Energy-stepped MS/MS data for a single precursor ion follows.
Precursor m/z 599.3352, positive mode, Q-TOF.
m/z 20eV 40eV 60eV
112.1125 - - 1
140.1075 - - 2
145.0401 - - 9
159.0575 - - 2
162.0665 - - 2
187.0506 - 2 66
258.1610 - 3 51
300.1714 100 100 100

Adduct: [2M+H]+
Fragments: 300.1714 C17H22N3O2+, 258.1610 C15H20N3O+, 187.0506 C10H7N2O2+
Formula: C17H21N3O2
Name: 1-[3-(5-methyl-1,2,4-oxadiazol-3-yl)benzoyl]azocane
Smiles: n1oc(C)nc1-c1cccc(C(=O)N2CCCCCCC2)c1
